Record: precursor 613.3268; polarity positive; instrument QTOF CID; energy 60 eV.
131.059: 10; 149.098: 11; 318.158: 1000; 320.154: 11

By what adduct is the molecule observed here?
[2M+Na]+
Molecule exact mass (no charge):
295.1685
What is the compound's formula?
C18H21N3O
Assign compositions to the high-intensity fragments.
318.158 C18H21N3NaO+
Key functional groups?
amide; aniline nitrogen; benzene ring; pyridine
Annotation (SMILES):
O=C(CN1CCCCc2ccccc21)NCc1ccccn1
